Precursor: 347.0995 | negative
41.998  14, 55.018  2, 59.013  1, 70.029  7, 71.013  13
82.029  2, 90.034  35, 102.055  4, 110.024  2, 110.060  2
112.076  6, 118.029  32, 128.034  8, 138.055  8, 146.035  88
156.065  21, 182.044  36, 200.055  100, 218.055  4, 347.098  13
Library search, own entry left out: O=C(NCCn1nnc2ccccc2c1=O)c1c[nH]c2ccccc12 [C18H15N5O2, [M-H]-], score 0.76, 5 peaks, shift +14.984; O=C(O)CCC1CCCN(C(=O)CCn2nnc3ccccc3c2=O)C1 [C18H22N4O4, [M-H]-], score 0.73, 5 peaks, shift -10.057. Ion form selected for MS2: [M-H]-. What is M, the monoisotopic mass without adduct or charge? 348.1070. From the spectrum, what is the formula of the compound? C15H16N4O6. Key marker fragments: 41.998 = cyanate. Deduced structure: O=C(O)CCC(NC(=O)CCn1nnc2ccccc2c1=O)C(=O)O. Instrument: Orbitrap ID-X. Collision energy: merged NCE 20/30/60.
